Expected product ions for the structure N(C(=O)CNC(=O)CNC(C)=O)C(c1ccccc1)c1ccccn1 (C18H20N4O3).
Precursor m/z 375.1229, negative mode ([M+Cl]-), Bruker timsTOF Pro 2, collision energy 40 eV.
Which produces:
abundant [>30%]: 164.084 [C8H10N3O-] 240.115 [C14H14N3O-] 297.134 [C16H17N4O2-]
less abundant [5-30%]: 339.145 [C18H19N4O3-]
low abundance [<5%]: 93.048 114.015 148.090 221.144
